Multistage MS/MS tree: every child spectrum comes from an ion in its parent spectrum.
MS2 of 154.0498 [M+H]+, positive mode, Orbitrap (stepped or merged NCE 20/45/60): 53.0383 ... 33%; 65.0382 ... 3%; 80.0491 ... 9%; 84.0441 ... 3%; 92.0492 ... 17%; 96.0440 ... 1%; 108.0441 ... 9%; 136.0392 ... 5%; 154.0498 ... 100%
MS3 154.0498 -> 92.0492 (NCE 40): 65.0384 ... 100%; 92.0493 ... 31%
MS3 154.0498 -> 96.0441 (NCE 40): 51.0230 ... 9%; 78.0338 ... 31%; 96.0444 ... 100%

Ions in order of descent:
C7H8NO3+ -(CH2O3)-> C6H6N+
C7H8NO3+ -(C2H2O2)-> C5H6NO+
FORMULA: C7H7NO3
SMILES: Cc1c[nH]cc(C(=O)O)c1=O
